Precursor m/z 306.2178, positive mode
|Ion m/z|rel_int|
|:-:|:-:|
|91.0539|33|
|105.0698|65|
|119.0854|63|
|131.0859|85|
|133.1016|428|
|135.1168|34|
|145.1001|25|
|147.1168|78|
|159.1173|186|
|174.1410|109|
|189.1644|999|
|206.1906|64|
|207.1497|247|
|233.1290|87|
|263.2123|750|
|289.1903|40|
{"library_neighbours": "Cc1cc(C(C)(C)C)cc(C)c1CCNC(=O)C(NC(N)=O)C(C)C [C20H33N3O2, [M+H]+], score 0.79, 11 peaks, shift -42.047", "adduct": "[M+H]+", "formula": "C17H27N3O2", "smiles": "Cc1cc(C(C)(C)C)cc(C)c1CCNC(=O)CNC(N)=O", "instrument": "Bruker timsTOF Pro 2", "collision_energy": "20/40/60 eV combined", "ccs": "181.1"}
